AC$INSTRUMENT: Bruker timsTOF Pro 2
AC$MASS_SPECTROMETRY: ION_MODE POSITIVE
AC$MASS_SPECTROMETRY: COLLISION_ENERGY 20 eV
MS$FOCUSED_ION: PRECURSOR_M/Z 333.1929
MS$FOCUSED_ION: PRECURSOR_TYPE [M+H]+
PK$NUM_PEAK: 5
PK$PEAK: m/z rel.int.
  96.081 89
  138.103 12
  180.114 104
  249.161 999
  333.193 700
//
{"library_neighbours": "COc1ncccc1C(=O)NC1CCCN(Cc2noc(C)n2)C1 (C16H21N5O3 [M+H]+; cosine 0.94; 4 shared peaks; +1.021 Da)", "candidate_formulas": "C9H26ClFN8O2 (+1.5 ppm), C17H24N4O3 (+2.4 ppm), C16H29ClN2O3 (-3.2 ppm), C12H25ClN8O (+4.9 ppm), C12H24F4N4O2 (+6.3 ppm); 25 CHNOPSFCl formulas within 10 ppm", "formula": "C17H24N4O3", "smiles": "Cc1nc(CN2CCCC(NC(=O)c3occc3C(C)C)C2)no1"}
